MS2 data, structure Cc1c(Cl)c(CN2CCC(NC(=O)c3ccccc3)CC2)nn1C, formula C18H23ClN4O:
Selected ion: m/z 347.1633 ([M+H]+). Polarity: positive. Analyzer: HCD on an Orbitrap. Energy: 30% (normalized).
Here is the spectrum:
msms:
  - [82.0648, 55]
  - [143.0368, 999]
  - [188.1067, 23]
  - [226.1106, 107]
  - [347.1631, 99]
